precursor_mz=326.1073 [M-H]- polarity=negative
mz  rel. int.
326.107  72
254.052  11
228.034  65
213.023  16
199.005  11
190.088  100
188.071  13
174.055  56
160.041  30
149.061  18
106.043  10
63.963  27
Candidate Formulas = C15H21NO5S (+1.6 ppm), C11H15ClFN9 (+7.0 ppm), C12H25NO5S2 (-8.7 ppm), C13H20F3NO3S (+9.1 ppm); 48 CHNOPSFCl formulas within 10 ppm
Formula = C15H21NO5S
Fragments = 228.034 C9H10NO4S-; 149.061 C9H9O2-; 63.963 O2S-
Groups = ester, methoxy, sulfonamide, benzene ring
Name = methyl 2-methyl-3-[(2-methyloxan-4-yl)sulfamoyl]benzoate
Smiles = COC(=O)c1cccc(S(=O)(=O)NC2CCOC(C)C2)c1C
Instrument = Bruker timsTOF Pro 2
Collision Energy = 40 eV
Ccs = 175.9
